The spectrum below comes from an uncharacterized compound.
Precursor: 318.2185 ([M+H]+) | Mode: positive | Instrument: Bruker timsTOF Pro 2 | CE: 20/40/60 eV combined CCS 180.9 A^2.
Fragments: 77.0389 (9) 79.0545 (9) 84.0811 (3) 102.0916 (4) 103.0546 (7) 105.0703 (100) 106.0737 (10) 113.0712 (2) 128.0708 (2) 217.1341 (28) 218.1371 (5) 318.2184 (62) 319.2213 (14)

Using [M+H]+, the arithmetic 318.2185 - 1.0073 gives 317.2112 Da for M.
13 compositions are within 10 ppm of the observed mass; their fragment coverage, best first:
C18H27N3O2 +2.8 ppm, 90%
C11H24FN9O +7.7 ppm, 80%
C23H27N -9.9 ppm, 67%
Fragment-based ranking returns C18H27N3O2; error = +2.8 ppm, RDBE = 7.
Proposed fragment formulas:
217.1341 C13H17N2O+, loss of C5H11NO
105.0703 C8H9+, loss of C10H19N3O2
103.0546 C8H7+, loss of C10H21N3O2
79.0545 C6H7+, loss of C12H21N3O2
77.0389 C6H5+, loss of C12H23N3O2; phenyl
The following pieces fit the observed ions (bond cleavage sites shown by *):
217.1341 *C(=O)NC1CCN(Cc2ccc(C)cc2)C1
105.0703 *Cc1ccc(C)cc1
103.0546 *Cc1ccc(C)cc1
79.0545 *c1ccc(*)cc1
Structure: C1CC(O)CCN1C(=O)NC1CCN(Cc2ccc(C)cc2)C1 (C18H27N3O2).
